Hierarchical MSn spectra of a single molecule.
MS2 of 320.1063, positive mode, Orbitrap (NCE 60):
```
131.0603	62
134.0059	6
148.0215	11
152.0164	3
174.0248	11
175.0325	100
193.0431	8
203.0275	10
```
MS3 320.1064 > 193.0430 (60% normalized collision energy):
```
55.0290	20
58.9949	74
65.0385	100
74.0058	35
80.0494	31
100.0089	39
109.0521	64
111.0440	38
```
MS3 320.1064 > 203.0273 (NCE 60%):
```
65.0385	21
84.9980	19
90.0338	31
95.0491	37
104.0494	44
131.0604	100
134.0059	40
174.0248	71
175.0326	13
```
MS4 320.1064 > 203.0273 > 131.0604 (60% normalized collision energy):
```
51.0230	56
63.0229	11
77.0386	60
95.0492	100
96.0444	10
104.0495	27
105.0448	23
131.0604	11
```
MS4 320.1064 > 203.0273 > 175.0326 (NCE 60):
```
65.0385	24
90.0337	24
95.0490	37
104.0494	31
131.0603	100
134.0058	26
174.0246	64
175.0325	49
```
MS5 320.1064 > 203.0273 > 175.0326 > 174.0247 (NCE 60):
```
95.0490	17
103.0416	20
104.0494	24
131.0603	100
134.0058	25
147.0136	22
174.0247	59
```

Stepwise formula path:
C15H18N3O3S+ -(C5H11NO2)-> C10H7N2OS+ -(C2OS)-> C8H7N2+
C15H18N3O3S+ -(C5H11NO2)-> C10H7N2OS+ -(CO)-> C9H7N2S+ -(H)-> C9H6N2S+
Which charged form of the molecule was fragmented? [M+H]+. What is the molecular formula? C15H17N3O3S. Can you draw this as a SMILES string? O=C(NCC1COCCO1)c1cccc(Nc2nccs2)c1.
